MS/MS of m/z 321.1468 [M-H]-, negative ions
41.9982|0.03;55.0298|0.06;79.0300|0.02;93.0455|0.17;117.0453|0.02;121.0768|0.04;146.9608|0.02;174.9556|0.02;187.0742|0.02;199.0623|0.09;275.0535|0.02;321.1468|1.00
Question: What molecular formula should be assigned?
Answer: C17H18N6O
Question: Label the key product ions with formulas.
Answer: 199.0623 C10H7N4O-; 121.0768 C7H9N2-; 41.9982 CNO-
Question: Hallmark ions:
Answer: 41.9982 = cyanate
Question: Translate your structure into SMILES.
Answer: n1cnc(C(C)C)c(C(=O)Nc2cccc(-c3nncn3C)c2)c1
Question: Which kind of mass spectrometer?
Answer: Orbitrap ID-X
Question: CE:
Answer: merged NCE 20/45/60
